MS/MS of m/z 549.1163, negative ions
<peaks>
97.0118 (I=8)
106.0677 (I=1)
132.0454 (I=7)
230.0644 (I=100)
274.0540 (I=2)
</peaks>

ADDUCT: [2M-H]-
FORMULA: C14H13NO3S
GROUPS: carboxylic acid, amide, benzene ring, thiophene
SMILES: Cc1ccc(C(=O)Nc2cccc(CC(=O)O)c2)s1
INSTRUMENT: Bruker timsTOF Pro 2
COLLISION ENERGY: 40 eV
CCS: 222.6
